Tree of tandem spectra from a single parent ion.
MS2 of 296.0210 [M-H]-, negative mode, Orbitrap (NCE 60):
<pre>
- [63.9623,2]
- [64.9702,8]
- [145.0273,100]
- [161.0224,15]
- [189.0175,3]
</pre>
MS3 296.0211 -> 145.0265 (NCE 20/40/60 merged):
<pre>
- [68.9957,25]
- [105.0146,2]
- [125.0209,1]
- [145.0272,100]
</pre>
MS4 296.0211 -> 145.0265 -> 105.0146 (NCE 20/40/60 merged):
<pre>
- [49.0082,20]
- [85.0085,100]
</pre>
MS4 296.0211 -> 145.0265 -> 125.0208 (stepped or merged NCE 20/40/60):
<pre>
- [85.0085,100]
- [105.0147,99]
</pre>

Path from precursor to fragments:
C10H9F3NO4S- -(C3H5NO4S)-> C7H4F3- -(F2H2)-> C7H2F-
C10H9F3NO4S- -(C3H5NO4S)-> C7H4F3- -(FH)-> C7H3F2-
- Elemental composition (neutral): C10H10F3NO4S
- Resolved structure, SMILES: c1cc(C(F)(F)F)ccc1S(=O)(=O)N(C)CC(=O)O
